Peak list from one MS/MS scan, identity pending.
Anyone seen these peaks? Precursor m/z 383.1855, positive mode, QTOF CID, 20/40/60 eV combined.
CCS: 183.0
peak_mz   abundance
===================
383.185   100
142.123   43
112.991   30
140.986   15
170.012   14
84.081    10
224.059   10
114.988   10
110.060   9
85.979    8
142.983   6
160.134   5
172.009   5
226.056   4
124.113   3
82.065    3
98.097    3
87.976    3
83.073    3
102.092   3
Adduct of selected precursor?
[M+H]+
Elemental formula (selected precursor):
C18H28ClN4O3+
Are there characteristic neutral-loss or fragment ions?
84.081 = tetrahydropyridinium (piperidine type)
Which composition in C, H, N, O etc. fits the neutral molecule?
C18H27ClN4O3
Anyone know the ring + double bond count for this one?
7
Library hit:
4-(2-{[1-(5-chloropyrimidine-4-carbonyl)piperidin-4-yl]oxy}ethyl)-2,6-dimethylmorpholine
Any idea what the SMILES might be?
CC1CN(CCOC2CCN(C(=O)c3ncncc3Cl)CC2)CC(C)O1
